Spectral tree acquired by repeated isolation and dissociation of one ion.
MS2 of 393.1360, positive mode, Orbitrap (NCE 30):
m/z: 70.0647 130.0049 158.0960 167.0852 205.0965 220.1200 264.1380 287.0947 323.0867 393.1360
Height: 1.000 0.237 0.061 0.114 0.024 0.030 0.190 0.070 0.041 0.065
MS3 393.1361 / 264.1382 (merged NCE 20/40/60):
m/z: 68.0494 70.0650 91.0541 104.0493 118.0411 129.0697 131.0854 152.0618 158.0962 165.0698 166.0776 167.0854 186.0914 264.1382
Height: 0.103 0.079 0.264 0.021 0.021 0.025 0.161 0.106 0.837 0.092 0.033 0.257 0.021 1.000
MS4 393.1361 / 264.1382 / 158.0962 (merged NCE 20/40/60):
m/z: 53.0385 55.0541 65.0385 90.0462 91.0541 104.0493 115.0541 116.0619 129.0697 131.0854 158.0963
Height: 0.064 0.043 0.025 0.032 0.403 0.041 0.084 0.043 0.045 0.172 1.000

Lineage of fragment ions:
C23H22ClN2O2+, minus C5H4ClNO gives C18H18NO+, minus C7H6O gives C11H12N+
Question: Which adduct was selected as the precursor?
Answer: [M+H]+
Question: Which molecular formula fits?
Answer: C23H21ClN2O2
Question: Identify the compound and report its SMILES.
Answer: O=C(C(c1ccccc1)c1ccccc1)N1CCC(Oc2ccncc2Cl)C1
